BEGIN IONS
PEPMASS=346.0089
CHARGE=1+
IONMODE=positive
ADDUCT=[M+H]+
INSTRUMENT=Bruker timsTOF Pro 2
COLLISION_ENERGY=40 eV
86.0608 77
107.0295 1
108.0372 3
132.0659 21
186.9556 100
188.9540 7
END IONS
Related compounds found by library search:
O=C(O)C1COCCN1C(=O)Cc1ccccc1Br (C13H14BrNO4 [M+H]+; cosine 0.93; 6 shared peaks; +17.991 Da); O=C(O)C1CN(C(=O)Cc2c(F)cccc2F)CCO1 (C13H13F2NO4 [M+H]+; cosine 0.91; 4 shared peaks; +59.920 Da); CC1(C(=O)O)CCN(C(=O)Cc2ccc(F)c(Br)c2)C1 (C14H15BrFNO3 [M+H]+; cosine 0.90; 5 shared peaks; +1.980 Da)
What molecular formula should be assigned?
C13H13BrFNO4
MS2 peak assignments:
186.9556 C7H5BrF+; 132.0659 C5H10NO3+; 86.0608 C4H8NO+
Resolved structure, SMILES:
O=C(O)C1COCCN1C(=O)Cc1ccc(F)c(Br)c1
Can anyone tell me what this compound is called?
4-[2-(3-bromo-4-fluorophenyl)acetyl]morpholine-3-carboxylic acid
